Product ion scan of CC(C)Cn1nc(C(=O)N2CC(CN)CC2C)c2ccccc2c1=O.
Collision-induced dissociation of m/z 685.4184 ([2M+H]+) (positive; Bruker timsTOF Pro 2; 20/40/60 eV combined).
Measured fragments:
#M/Z	RelativeIntensity
130.0295	36
229.1019	105
229.1083	34
231.1146	31
270.1233	50
343.2123	999
Collision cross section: 257.1
